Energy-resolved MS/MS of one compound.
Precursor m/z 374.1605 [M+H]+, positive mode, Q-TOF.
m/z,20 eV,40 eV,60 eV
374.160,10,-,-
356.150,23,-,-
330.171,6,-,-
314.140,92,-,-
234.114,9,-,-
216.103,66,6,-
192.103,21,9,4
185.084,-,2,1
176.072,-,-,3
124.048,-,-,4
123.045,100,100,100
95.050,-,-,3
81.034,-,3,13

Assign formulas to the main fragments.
356.150 C20H22NO5+; 314.140 C18H20NO4+; 216.103 C13H14NO2+; 192.103 C11H14NO2+; 123.045 C7H7O2+; 81.034 C5H5O+
Provide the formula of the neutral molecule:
C20H23NO6
Structure, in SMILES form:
COc1cc2c(cc1OC)C(CC(=O)O)N(C(=O)c1cc(C)oc1C)CC2
